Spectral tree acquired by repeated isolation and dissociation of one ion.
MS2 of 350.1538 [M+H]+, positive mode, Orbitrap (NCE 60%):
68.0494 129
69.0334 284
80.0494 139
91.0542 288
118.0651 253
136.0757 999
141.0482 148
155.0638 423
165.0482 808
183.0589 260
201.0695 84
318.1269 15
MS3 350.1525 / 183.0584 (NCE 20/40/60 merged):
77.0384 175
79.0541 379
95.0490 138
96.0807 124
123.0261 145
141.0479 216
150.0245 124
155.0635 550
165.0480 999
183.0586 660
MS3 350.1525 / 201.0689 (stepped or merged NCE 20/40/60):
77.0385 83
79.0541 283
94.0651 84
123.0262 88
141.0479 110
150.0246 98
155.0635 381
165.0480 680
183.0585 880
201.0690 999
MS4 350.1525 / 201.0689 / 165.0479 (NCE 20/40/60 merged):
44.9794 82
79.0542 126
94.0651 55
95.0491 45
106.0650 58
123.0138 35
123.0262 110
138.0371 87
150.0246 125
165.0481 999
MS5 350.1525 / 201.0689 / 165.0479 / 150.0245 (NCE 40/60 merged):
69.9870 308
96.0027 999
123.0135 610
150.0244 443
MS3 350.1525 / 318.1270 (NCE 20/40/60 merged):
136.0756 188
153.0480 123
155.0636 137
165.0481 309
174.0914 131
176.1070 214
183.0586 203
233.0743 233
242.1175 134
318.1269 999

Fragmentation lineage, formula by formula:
C17H24N3O3S+, minus C9H13NO2 gives C8H11N2OS+
C17H24N3O3S+, minus C9H11NO gives C8H13N2O2S+, minus H4O2 gives C8H9N2S+, minus CH3 gives C7H6N2S+
C17H24N3O3S+, minus CH4O gives C16H20N3O2S+
Elemental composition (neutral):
C17H23N3O3S
Compound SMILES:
COC(=O)c1nc(NC(=O)CCCn2cccc2)sc1CC(C)C
